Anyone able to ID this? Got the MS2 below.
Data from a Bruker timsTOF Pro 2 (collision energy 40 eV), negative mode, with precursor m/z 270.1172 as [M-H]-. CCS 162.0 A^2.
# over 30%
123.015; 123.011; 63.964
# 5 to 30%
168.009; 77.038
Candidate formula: C13H21NO3S. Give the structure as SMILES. COCCS(=O)(=O)NC(c1ccccc1)C(C)C.
